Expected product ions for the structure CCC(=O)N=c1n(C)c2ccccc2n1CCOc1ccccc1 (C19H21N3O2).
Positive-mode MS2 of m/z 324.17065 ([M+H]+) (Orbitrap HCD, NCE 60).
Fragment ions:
121.06481, int 3 <C8H9O+>
146.07143, int 7 <C8H8N3+>
147.07903, int 100 <C8H9N3+>
148.08685, int 8 <C8H10N3+>
174.10277, int 6 <C10H12N3+>
175.11058, int 3
268.14487, int 8 <C16H18N3O+>
